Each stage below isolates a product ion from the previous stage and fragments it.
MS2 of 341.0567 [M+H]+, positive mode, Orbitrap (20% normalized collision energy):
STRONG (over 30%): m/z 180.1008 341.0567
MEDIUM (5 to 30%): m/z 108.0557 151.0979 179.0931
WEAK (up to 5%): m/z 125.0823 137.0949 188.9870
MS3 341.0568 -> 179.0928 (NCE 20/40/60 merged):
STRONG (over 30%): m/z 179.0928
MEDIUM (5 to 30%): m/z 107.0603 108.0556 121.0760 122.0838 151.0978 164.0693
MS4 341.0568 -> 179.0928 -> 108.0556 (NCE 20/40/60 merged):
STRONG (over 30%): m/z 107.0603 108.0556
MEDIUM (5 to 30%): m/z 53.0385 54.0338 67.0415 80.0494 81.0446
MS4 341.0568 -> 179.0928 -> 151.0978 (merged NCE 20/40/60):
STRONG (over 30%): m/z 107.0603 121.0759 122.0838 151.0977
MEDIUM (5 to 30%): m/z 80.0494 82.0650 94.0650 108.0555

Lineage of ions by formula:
C14H15Cl2N4O2+ -(C6H4Cl2O)-> C8H11N4O+ -(C3H5NO)-> C5H6N3+
C14H15Cl2N4O2+ -(C6H4Cl2O)-> C8H11N4O+ -(CO)-> C7H11N4+
FORMULA	C14H14Cl2N4O2
SMILES	CC(Oc1cc(Cl)ccc1Cl)C(=O)NN=Cc1ccnn1C
